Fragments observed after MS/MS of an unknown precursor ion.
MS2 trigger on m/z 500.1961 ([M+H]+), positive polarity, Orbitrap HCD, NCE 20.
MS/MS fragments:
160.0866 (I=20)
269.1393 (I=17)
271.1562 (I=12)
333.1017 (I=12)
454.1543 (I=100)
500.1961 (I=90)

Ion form [M+H]+; neutral M computed as 500.1961 - 1.0073 = 499.1888.
Formula: C24H29N5O5S, -0.2 ppm, RDBE 13 (one of 156 candidates at 5 ppm).
Annotated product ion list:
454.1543 C22H24N5O4S+, loss of ethanol (C2H6O)
333.1017 C15H17N4O3S+, loss of C9H13NO2
271.1562 C15H19N4O+, loss of C9H11NO4S
269.1393 C15H17N4O+, loss of C9H13NO4S
160.0866 C9H10N3+, loss of C15H20N2O5S
Taken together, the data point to CCOC(=O)c1c(C)[nH]c(C)c1S(=O)(=O)N1CCC(C(=O)N2CCn3c2nc2ccccc23)CC1 (C24H29N5O5S).
